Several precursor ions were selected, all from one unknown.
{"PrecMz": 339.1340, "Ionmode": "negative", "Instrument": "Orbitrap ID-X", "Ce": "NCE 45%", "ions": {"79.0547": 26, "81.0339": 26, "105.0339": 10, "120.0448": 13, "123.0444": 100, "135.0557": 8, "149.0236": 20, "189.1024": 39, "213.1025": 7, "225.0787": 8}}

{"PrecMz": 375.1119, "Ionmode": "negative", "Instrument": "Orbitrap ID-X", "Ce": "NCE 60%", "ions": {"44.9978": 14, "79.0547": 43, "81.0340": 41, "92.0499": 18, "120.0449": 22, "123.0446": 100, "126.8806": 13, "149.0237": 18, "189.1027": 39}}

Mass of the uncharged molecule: 340.1413 from 339.1340 as [M-H]-, 340.1425 from 375.1119 as [M+Cl]-.
FORMULA	C19H20N2O4
FRAGMENTS	from the [M-H]- precursor, 189.1024 C11H13N2O-, 149.0236 C8H5O3-, 123.0444 C7H7O2-, 81.0339 C5H5O-, 79.0547 C6H7-
SMILES	Cc1cc(=O)oc(C)c1C(=O)Nc1ccccc1C(=O)N1CCCC1
